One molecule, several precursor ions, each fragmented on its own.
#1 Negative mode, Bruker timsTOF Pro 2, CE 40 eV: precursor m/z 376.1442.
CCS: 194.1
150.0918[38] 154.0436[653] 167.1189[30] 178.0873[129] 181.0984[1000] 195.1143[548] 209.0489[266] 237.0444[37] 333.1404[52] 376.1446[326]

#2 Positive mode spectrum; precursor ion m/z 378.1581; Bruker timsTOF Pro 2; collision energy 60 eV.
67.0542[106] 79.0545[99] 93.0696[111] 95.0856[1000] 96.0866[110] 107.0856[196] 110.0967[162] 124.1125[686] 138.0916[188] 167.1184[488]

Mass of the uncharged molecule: 377.1515 from 376.1442 as [M-H]-, 377.1508 from 378.1581 as [M+H]+.
- What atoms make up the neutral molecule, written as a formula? C19H24ClN3O3
- Fragmentation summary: from the [M-H]- precursor, 209.0489 C10H10ClN2O-, 195.1143 C10H15N2O2-, 181.0984 C9H13N2O2-, 178.0873 C10H12NO2-, 154.0436 C8H9ClN-
- Please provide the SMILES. Cc1cc(C)c(NC(=O)CN2C(=O)NC3(CCC(C)CC3)C2=O)c(Cl)c1
